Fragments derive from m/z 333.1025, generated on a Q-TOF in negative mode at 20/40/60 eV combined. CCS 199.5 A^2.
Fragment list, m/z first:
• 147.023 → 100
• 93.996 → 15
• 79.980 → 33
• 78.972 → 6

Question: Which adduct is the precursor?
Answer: [M-H]-
Question: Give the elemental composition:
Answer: C15H18N4O3S
Question: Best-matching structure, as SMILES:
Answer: COc1ccc(-c2c[nH]c(CNS(=O)(=O)CCCC#N)n2)cc1
